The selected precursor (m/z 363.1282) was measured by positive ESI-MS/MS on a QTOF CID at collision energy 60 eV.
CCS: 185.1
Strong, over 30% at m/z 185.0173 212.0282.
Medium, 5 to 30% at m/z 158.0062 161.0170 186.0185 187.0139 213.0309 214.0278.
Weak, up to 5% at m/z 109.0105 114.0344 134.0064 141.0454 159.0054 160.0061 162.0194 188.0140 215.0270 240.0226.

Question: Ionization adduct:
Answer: [M+H]+
Question: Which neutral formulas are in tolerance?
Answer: C20H18N4OS (+2.2 ppm), C19H20ClFN2O2 (+3.3 ppm), C13H25Cl2FN2O4 (+9.3 ppm); 106 CHNOPSFCl formulas within 10 ppm
Question: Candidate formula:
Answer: C20H18N4OS
Question: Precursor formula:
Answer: C20H19N4OS+
Question: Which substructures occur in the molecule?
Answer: amide, benzene ring, pyrrolidine, thiazole
Question: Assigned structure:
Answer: O=C(c1nccnc1-c1nc2ccccc2s1)N1CC2CC=CCC2C1
Question: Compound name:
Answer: 2-[3-(2,3,3a,4,7,7a-hexahydro-1H-isoindole-2-carbonyl)pyrazin-2-yl]-1,3-benzothiazole
